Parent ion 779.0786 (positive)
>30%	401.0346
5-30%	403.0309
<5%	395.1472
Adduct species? [2M+Na]+. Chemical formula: C15H14N4O4S2. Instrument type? Bruker timsTOF Pro 2. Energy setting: 40 eV. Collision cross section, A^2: 249.0.
